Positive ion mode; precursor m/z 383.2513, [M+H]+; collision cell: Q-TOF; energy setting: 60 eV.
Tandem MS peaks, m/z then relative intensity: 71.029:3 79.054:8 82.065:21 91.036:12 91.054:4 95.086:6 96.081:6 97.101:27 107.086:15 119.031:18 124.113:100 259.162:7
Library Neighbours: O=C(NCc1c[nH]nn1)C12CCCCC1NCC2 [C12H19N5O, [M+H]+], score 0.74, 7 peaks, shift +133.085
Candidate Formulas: C19H37F2O3P (-2.1 ppm), C21H32F2N2O2 (+2.2 ppm), C13H31FN8O4 (-3.2 ppm), C16H35FN4O3S (+6.9 ppm); 38 CHNOPSFCl formulas within 10 ppm
Formula: C21H32F2N2O2
Precursor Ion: C21H33F2N2O2+
Fragments: 124.113 C8H14N+, 119.031 C5H5F2O+, 107.086 C8H11+, 97.101 C7H13+, 82.065 C5H8N+
Groups: amide; piperidine
Name: 1-(difluoromethyl)-N-[(2r,4s)-5-(2-cyclopentylpropanoyl)-5-azaspiro[3.5]nonan-2-yl]cyclopropane-1-carboxamide
Smiles: CC(C(=O)N1CCCCC12CC(NC(=O)C1(C(F)F)CC1)C2)C1CCCC1
